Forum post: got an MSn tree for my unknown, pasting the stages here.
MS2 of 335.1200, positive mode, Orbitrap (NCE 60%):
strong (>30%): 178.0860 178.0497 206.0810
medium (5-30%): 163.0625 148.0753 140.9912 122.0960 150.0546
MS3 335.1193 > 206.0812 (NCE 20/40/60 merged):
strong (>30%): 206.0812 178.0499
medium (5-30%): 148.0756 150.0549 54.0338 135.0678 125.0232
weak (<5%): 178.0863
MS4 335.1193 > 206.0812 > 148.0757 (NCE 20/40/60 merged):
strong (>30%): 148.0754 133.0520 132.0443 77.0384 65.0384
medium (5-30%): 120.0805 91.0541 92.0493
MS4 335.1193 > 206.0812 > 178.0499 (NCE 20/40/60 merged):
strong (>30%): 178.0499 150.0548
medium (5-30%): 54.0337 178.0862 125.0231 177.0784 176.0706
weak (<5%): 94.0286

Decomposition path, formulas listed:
C17H17F2N2O3+ -(C6H5F2N)-> C11H12NO3+ -(C2H2O2)-> C9H10NO+
C17H17F2N2O3+ -(C6H5F2N)-> C11H12NO3+ -(C2H4)-> C9H8NO3+
- Which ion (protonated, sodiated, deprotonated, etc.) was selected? [M+H]+
- State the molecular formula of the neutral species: C17H16F2N2O3
- Inferred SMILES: COc1cc(=O)n2c(c1C(=O)Nc1cc(F)cc(F)c1)CCCC2
